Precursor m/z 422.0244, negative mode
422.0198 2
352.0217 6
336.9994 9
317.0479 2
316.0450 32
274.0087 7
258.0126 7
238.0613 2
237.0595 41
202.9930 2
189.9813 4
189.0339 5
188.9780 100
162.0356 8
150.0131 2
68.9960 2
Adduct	[M-H]-
Candidate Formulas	C17H14ClF4NO3S (-0.5 ppm), C12H15ClFN7O3S2 (-7.9 ppm), C17H14FN3O5S2 (-10.0 ppm); 277 CHNOPSFCl formulas within 10 ppm
Formula	C17H14ClF4NO3S
Fragments	352.0217 C16H12ClFNO3S-, 316.0450 C16H11FNO3S-, 189.0339 C9H5F4-, 188.9780 C7H6ClO2S-, 162.0356 C9H5FNO-
Groups	amide, sulfone, benzene ring, trifluoromethyl, aryl fluoride, aryl chloride
Smiles	CC(NC(=O)c1cc(S(C)(=O)=O)ccc1Cl)(c1ccc(F)cc1)C(F)(F)F
Instrument	Bruker timsTOF Pro 2
Collision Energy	40 eV
Ccs	187.5
